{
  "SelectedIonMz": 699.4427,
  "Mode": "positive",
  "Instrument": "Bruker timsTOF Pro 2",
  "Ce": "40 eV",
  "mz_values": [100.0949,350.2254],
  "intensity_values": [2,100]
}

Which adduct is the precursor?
[2M+H]+
Neutral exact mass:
349.2166
Based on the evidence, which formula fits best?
C19H28FN3O2
